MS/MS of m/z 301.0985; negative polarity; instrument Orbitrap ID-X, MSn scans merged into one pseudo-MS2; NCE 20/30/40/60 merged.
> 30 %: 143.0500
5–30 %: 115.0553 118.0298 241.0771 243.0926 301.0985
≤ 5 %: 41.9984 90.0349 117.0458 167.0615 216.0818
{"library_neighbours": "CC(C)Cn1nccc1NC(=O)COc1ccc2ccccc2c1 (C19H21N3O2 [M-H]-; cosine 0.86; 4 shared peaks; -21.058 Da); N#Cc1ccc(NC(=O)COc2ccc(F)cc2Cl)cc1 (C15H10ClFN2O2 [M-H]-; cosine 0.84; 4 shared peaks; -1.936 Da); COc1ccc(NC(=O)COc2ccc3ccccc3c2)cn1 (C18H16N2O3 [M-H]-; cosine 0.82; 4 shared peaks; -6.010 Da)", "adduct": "[M-H]-", "candidate_formulas": "C19H14N2O2 (+0.8 ppm), C13H19ClF4O (-0.9 ppm), C12H14N8S (-1.4 ppm), C9H23N2O5PS (-2.5 ppm), C16H18ClF3 (+2.9 ppm); 26 CHNOPSFCl formulas within 5 ppm", "formula": "C19H14N2O2", "smiles": "c1c(OCC(=O)Nc2ccccc2C#N)ccc2ccccc12", "name": "N-(2-cyanophenyl)-2-(2-naphthyloxy)acetamide"}
